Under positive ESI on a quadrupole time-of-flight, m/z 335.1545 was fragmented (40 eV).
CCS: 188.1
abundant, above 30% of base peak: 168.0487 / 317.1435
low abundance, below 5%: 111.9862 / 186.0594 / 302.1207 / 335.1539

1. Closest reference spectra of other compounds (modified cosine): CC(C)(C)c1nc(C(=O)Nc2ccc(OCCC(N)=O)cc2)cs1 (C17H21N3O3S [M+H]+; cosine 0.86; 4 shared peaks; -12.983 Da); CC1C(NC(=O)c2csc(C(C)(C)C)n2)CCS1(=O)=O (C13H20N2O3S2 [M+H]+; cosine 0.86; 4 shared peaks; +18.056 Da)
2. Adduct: [M+H]+
3. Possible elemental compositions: C11H17F3N8O (-1.6 ppm), C16H22N4O2S (+2.6 ppm), C11H22F4N4OS (+6.5 ppm); 55 CHNOPSFCl formulas within 10 ppm
4. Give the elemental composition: C16H22N4O2S
5. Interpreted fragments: 317.1435 C16H21N4OS+, 168.0487 C8H10NOS+
6. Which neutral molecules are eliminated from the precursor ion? H2O (water) to 317.1435
7. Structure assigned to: 2-tert-butyl-N-[5-(oxan-4-yl)-1H-pyrazol-3-yl]-1,3-thiazole-4-carboxamide
8. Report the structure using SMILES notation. CC(C)(C)c1nc(C(=O)Nc2cc(C3CCOCC3)[nH]n2)cs1
